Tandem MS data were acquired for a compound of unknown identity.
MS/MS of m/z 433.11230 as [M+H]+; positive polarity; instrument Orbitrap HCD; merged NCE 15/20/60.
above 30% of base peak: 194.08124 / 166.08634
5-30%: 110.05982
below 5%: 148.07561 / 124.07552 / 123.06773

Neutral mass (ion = [M+H]+): 433.11230 - 1.0073 = 432.1050 Da.
Elemental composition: C21H25BrN2O3, +0.4 ppm, RDBE 10.
Here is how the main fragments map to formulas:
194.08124 C10H12NO3+, loss of C11H14BrN
166.08634 C9H12NO2+, loss of C12H14BrNO
110.05982 C6H8NO+, loss of C15H18BrNO2
Cleaved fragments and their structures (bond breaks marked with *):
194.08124 *C(=O)C(C)(O)Cn1ccc(C)cc1=O
166.08634 *C(C)(O)Cn1ccc(C)cc1=O
110.05982 *n1ccc(C)cc1=O
Our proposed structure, Cc1ccn(CC(C)(O)C(=O)N2CCC(c3ccc(Br)cc3)CC2)c(=O)c1, matches the formula C21H25BrN2O3.
